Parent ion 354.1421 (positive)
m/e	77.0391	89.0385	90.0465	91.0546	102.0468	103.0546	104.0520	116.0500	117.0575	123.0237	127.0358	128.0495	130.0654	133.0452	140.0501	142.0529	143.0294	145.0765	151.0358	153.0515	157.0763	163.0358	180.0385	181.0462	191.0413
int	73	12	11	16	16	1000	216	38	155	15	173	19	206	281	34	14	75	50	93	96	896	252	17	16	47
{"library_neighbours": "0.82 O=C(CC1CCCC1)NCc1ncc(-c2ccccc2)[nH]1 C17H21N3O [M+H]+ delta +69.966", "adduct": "[M+H]+", "formula": "C20H17F2N3O", "rdbe": "13", "smiles": "c1(-c2ccccc2)cnc(CNC(=O)C2CC2c2ccc(F)c(F)c2)[nH]1", "name": "2-(3,4-difluorophenyl)-N-[(5-phenyl-1H-imidazol-2-yl)methyl]cyclopropane-1-carboxamide", "instrument": "Bruker timsTOF Pro 2", "collision_energy": "60 eV", "ccs": "193.4"}
